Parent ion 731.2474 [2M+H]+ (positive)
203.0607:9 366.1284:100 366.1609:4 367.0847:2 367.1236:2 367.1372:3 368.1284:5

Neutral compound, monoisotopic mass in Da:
365.1209
So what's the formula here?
C17H20FN3O3S
Key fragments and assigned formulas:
366.1284 C17H21FN3O3S+
Equivalents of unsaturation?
9
Instrument:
Bruker timsTOF Pro 2
Collision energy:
20/40/60 eV combined
Collision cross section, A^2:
245.6
